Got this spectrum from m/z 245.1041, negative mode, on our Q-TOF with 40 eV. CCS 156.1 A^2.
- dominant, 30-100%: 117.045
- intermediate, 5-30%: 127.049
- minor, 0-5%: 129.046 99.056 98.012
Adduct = [M-H]-
Formula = C12H14N4O2
Smiles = O=C(N)C(CC)NC(=O)c1cnc2ccccn12
